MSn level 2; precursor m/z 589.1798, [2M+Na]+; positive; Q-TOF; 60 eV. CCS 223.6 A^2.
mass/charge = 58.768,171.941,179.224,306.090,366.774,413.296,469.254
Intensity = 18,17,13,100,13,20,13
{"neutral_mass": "283.0957", "formula": "C15H13N3O3"}
